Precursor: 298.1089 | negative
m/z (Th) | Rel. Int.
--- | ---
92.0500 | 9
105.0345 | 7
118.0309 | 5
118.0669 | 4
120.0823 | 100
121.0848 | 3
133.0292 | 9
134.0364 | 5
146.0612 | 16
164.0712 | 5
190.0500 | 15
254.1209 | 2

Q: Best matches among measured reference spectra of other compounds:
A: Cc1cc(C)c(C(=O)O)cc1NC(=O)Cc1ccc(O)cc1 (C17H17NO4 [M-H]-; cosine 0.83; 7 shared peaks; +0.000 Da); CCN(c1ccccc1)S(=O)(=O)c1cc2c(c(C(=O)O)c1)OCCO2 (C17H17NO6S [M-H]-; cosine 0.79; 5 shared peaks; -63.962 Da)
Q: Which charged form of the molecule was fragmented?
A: [M-H]-
Q: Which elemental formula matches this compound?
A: C17H17NO4
Q: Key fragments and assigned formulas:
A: 190.0500 C10H8NO3-; 146.0612 C9H8NO-; 133.0292 C8H5O2-; 120.0823 C8H10N-; 92.0500 C6H6N-
Q: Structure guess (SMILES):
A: O=C(O)CCc1ccc(NC(=O)Cc2ccc(O)cc2)cc1
Q: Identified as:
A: 3-{4-[2-(4-hydroxyphenyl)acetamido]phenyl}propanoic acid
Q: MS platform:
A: Bruker timsTOF Pro 2
Q: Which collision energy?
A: 40 eV
Q: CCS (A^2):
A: 163.0
